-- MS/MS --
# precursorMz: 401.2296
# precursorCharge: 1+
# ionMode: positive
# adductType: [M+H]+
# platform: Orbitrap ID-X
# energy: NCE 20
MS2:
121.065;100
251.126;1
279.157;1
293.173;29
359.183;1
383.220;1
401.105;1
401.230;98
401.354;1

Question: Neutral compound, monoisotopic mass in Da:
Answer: 400.2223
Question: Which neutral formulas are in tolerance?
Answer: C20H28N6O3 (+0.1 ppm), C12H30ClFN10O2 (-0.6 ppm), C14H29N10O2P (+2.7 ppm), C15H28F4N6O2 (+3.3 ppm); 36 CHNOPSFCl formulas within 5 ppm
Question: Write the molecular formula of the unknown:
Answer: C20H28N6O3
Question: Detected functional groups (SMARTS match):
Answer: alcohol, methoxy, benzene ring, imidazole, pyrimidine
Question: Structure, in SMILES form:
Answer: c1(CNc2nc(N(CCO)CCO)nc3c2ncn3C(C)C)ccc(OC)cc1
